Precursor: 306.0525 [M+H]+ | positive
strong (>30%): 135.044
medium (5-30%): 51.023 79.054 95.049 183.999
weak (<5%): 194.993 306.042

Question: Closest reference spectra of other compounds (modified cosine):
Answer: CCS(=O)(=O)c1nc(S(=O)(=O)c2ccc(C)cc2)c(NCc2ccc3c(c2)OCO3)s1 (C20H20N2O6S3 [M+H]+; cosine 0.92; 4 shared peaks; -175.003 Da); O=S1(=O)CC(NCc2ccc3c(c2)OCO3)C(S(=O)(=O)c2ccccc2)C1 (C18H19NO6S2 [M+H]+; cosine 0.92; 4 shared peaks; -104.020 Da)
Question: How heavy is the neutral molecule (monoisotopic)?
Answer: 305.0455
Question: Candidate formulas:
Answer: C15H12ClNO4 (-0.9 ppm), C9H13ClN5O3P (+2.5 ppm), C14H4FN7O (-3.0 ppm), C11H13FNO6P (-4.0 ppm); 31 CHNOPSFCl formulas within 5 ppm
Question: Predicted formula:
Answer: C15H12ClNO4
Question: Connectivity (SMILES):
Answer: O=C(O)c1cc(NCc2ccc3c(c2)OCO3)ccc1Cl
Question: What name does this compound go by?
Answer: 5-[(1,3-benzodioxol-5-ylmethyl)amino]-2-chlorobenzoic acid
Question: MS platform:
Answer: Orbitrap ID-X
Question: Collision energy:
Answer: stepped or merged NCE 20/45/60
